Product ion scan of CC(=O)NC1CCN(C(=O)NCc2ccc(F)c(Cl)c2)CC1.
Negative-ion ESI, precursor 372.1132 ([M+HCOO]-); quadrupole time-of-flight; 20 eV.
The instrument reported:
   mass/charge           Int.     annotation
      141.1037           0.69      C7H13N2O-
      183.9967           0.06     C8H4ClFNO-
      326.1090           1.00 C15H18ClFN3O2-
Collision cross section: 186.1
